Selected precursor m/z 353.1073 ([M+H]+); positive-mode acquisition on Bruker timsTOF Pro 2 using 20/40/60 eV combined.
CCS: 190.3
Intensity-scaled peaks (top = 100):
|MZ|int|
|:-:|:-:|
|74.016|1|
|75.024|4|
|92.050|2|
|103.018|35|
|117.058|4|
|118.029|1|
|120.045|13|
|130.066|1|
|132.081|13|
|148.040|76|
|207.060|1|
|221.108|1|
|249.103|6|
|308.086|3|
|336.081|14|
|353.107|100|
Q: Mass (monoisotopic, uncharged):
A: 352.0994
Q: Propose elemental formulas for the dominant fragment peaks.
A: 336.081 C18H14N3O2S+, 148.040 C8H6NO2+, 120.045 C7H6NO+, 103.018 C7H3O+, 75.024 C6H3+
Q: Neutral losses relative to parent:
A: H3N (ammonia) to 336.081
Q: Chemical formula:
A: C18H16N4O2S
Q: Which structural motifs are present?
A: amide; benzene ring
Q: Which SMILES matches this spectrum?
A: Cc1ccc(-c2nnc(NC(=O)c3ccc(C(N)=O)cc3)s2)c(C)c1
